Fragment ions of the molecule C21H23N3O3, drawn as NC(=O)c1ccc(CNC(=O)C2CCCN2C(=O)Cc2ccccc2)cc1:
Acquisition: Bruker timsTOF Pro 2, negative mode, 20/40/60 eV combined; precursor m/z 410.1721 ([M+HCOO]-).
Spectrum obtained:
-----
117.033,0.05 C8H5O-
120.045,0.33 C7H6NO-
122.058,0.10
246.125,1.00 C13H16N3O2-
247.152,0.02
364.159,0.14
364.168,0.65 C21H22N3O3-
365.166,0.07
-----
